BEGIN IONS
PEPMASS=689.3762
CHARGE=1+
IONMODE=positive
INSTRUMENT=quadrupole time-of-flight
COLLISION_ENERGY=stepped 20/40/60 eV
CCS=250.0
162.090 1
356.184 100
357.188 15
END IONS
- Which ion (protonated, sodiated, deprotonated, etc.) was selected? [2M+Na]+
- Provide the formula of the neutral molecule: C19H27NO4
- Precursor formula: C38H54N2NaO8+
- Note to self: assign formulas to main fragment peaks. 356.184 C19H27NNaO4+
- Structure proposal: COc1ccc(CCCC(=O)N2CCCCC2CCC(=O)O)cc1
- Compound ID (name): 3-{1-[4-(4-methoxyphenyl)butanoyl]piperidin-2-yl}propanoic acid
